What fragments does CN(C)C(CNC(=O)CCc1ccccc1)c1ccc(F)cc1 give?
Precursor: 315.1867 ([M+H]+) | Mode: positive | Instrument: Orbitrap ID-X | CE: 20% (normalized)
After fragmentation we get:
major [over 30%]: 138.071 270.129
moderate [5 to 30%]: 105.069
minor [up to 5%]: 133.064
